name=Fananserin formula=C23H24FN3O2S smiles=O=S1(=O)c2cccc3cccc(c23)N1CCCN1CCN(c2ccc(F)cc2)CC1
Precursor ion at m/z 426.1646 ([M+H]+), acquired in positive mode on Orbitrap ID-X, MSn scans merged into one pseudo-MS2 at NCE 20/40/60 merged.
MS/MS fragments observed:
(70.0651 12) (C4H8N+)
(122.0401 18) (C7H5FN+)
(127.0543 43) (C10H7+)
(138.0715 32) (C8H9FN+)
(145.0649 68)
(150.0715 13) (C9H9FN+)
(154.0652 60) (C11H8N+)
(155.0604 37)
(173.0296 14) (C10H7NS+)
(178.0903 23)
(218.0274 100) (C11H8NO2S+)
(426.1651 22) (C23H25FN3O2S+)
